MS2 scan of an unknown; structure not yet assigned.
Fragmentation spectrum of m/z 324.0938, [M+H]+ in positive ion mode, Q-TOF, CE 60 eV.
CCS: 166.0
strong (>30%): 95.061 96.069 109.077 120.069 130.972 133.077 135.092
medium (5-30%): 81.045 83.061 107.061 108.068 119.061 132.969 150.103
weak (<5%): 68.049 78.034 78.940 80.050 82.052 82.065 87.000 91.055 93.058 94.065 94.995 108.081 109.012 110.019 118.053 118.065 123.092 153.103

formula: C15H18ClN3OS
smiles: Cc1cn2c(n1)CCC(NC(=O)CCc1ccc(Cl)s1)C2
